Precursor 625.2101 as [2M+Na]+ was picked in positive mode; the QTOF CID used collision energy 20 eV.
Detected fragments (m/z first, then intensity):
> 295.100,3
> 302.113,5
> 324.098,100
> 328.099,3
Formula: C12H19N3O4S
Precursor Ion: C24H38N6NaO8S2+
